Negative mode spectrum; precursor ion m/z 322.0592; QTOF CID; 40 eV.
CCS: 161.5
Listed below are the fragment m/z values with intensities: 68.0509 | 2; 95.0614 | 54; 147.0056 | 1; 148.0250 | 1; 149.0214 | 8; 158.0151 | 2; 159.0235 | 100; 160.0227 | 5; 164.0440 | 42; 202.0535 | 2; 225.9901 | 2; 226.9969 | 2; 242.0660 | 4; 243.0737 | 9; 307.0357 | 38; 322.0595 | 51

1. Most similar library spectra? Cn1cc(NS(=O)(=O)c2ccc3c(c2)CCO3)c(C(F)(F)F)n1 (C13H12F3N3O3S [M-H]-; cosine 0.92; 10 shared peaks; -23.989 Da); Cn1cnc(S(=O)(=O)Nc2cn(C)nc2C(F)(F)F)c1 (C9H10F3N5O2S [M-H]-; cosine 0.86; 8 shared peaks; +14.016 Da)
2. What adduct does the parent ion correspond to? [M-H]-
3. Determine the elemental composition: C10H12F3N5O2S
4. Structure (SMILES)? Cc1cnn(C)c1S(=O)(=O)Nc1cn(C)nc1C(F)(F)F
